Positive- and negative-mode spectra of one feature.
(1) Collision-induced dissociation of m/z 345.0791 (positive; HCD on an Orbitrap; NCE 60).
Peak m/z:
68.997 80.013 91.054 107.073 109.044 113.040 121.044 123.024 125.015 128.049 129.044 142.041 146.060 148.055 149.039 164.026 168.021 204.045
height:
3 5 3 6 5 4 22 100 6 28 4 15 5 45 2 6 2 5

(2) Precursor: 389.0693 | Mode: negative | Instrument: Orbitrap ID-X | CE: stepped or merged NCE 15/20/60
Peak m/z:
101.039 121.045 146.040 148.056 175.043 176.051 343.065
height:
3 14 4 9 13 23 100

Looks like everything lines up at 344.0718 from 345.0791 as [M+H]+, 344.0711 from 389.0693 as [M+HCOO]- neutral.
{"formula": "C18H14ClFN2O2", "fragments": "from the [M+H]+ precursor, 164.026 C9H7ClN+, 148.055 C9H7FN+, 142.041 C7H9ClN+, 128.049 C9H6N+, 125.015 C7H6Cl+", "smiles": "Cc1c(Cl)cccc1NC(=O)Cc1cc(-c2ccc(F)cc2)on1"}
